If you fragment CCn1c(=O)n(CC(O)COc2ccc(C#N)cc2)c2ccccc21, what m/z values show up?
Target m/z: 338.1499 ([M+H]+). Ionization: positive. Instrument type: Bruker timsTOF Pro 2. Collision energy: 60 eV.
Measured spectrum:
#1 119.0614; 1.00 C7H7N2+
#2 103.0553; 0.34 C8H7+
#3 130.0663; 0.34 C9H8N+
#4 147.0559; 0.28 C8H7N2O+
#5 102.0350; 0.19 C7H4N+
#6 175.0875; 0.19 C10H11N2O+
#7 92.0510; 0.13 C6H6N+
#8 173.0714; 0.11 C10H9N2O+
#9 145.0773; 0.11 C9H9N2+
#10 77.0398; 0.10 C6H5+
#11 135.0564; 0.09 C7H7N2O+
#12 134.0482; 0.08 C7H6N2O+
#13 104.0503; 0.06 C7H6N+
#14 171.0559; 0.06 C10H7N2O+
#15 128.0503; 0.05 C9H6N+
#16 158.0487; 0.05 C9H6N2O+
#17 147.0923; 0.04 C9H11N2+
#18 107.0612; 0.04 C6H7N2+
#19 132.0455; 0.03 C8H6NO+
#20 145.0405; 0.03 C8H5N2O+
CCS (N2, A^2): 184.9
